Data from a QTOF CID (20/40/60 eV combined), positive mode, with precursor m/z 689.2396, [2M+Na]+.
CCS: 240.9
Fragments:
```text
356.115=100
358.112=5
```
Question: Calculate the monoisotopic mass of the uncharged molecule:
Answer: 333.1244
Question: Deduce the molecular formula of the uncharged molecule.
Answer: C17H20ClN3O2
